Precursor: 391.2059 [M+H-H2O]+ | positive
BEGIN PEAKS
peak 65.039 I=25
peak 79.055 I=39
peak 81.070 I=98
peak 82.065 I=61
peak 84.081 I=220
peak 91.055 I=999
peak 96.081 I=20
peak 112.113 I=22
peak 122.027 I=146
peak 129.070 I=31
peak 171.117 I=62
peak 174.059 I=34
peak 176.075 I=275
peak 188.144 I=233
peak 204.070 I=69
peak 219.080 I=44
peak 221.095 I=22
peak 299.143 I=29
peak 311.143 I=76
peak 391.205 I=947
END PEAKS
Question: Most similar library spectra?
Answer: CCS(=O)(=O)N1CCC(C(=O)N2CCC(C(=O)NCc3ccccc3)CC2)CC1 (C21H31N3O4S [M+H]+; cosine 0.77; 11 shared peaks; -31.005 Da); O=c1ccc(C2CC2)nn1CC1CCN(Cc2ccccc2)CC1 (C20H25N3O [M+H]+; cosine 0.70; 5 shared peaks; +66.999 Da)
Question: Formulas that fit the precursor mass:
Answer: C19H37O5PS (-1.8 ppm), C21H32N2O4S (+2.2 ppm), C18H33F5O2S (-7.2 ppm), C17H34ClN4O3P (+8.5 ppm), C18H33ClF4O3 (+9.2 ppm); 89 CHNOPSFCl formulas within 10 ppm
Question: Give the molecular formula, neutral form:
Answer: C21H32N2O4S
Question: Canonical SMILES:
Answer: CCS(=O)(=O)N1CCC(C(=O)N(Cc2ccccc2)CC2(O)CCCC2)CC1
Question: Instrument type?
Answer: Bruker timsTOF Pro 2
Question: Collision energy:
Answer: stepped 20/40/60 eV
Question: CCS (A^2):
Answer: 195.3
